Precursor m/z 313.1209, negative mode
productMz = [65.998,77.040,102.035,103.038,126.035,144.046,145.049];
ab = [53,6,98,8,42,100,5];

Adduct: [M-H]-
Empirical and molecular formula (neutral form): C17H18N2O4
Give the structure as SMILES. O=C(O)CC1CCCN(C(=O)c2cc(-c3ccccc3)on2)C1
MS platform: Bruker timsTOF Pro 2
Energy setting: 60 eV
CCS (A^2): 175.1
